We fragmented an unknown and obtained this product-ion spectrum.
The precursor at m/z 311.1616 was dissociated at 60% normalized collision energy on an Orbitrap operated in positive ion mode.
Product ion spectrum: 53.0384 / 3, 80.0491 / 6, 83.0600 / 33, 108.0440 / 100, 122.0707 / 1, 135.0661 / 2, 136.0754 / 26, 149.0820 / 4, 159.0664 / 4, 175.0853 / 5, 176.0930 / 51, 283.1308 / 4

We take [M+H]+, so the intact neutral weighs 311.1616 - 1.0073 = 310.1543 Da.
5 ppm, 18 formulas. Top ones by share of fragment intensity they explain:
C16H18N6O +0.4 ppm, 100%
C13H19FN6O2 -3.3 ppm, 100%
C15H22N2O5 +4.7 ppm, 70%
C14H23N4O2P -5.0 ppm, 76%
Parsimony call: C16H18N6O (+0.4 ppm, RDBE 11) beats C13H19FN6O2, which covers the fragments equally but needs more heteroatom kinds.
Formulas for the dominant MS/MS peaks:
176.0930 C8H10N5+, loss of C8H9NO
136.0754 C8H10NO+, loss of C8H9N5
108.0440 C6H6NO+, loss of C10H13N5
83.0600 C4H7N2+, loss of C12H12N4O
80.0491 C5H6N+, loss of C11H13N5O
All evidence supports C16H18N6O with the connectivity CCOc1ccc(CNc2cc(-n3ccnc3C)ncn2)cn1.
